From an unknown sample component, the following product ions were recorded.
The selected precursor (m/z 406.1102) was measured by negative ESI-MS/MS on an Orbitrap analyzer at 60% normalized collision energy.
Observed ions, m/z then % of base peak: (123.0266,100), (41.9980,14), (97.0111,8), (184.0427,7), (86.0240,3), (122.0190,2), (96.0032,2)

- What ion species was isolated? [M-H]-
- Can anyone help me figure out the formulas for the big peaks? 184.0427 C8H10NO2S-, 123.0266 C7H7S-, 97.0111 C5H5S-, 41.9980 CNO-
- Neutral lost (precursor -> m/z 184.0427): C15H10O2
- Is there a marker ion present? 41.9980 = cyanate
- Give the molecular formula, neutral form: C23H21NO4S
- Annotation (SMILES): O=C(O)CC(Cc1cccs1)NC(=O)OCC1c2ccccc2-c2ccccc21
